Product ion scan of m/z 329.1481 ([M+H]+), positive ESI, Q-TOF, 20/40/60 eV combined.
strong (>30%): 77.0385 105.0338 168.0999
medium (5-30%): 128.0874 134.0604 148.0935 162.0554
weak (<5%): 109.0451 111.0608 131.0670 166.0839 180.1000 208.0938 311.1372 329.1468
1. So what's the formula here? C16H19F3N2O2
2. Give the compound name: N-{2-[2,2-dimethyl-3-(trifluoromethyl)pyrrolidin-1-yl]-2-oxoethyl}benzamide
3. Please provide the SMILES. CC1(C)C(C(F)(F)F)CCN1C(=O)CNC(=O)c1ccccc1
